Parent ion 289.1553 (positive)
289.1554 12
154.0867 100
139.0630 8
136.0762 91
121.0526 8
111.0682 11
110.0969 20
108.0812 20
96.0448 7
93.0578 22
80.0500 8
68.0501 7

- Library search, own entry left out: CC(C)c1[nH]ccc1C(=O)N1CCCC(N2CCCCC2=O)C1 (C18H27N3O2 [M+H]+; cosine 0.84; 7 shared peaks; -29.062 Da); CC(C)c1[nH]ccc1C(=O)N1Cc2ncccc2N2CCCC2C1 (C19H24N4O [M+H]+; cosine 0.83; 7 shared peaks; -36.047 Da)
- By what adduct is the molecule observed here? [M+H]+
- neutral_monoisotopic_mass: 288.1474
- Give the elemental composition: C16H20N2O3
- Assign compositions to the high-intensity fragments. 154.0867 C8H12NO2+, 136.0762 C8H10NO+, 110.0969 C7H12N+, 108.0812 C7H10N+, 93.0578 C6H7N+
- Seeing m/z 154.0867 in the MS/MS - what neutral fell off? C8H9NO
- SMILES: COc1cc(NC(=O)c2cc[nH]c2C(C)C)cc(OC)c1
- Can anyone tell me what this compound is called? N-(3,5-dimethoxyphenyl)-2-(propan-2-yl)-1H-pyrrole-3-carboxamide
- Instrument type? Bruker timsTOF Pro 2
- CE: stepped 20/40/60 eV
- Collision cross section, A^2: 174.2
